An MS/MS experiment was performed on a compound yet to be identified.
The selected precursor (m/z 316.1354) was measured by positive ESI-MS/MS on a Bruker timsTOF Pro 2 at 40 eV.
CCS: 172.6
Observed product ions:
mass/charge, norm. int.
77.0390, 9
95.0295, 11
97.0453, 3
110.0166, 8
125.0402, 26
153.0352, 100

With [M+H]+ as the ion type, we get M = 316.1354 - 1.0073 = 315.1281.
41 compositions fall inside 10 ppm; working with C18H18FNO3 (+3.3 ppm; RDBE 10).
Sub-formulas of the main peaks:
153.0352 C8H6FO2+, loss of C10H13NO
125.0402 C7H6FO+, loss of C11H13NO2
110.0166 C6H3FO+, loss of C12H16NO2
97.0453 C6H6F+, loss of C12H13NO3
95.0295 C6H4F+, loss of C12H15NO3
77.0390 C6H5+, loss of C12H14FNO3; phenyl
Observed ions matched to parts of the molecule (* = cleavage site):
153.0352 *C(=O)c1cccc(OC)c1F
125.0402 *c1cccc(OC)c1F
110.0166 *Oc1cccc(*)c1F
97.0453 *c1cccc(*)c1F
It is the C18H18FNO3 compound drawn as COc1cccc(C2(NC(=O)c3cccc(OC)c3F)CC2)c1.
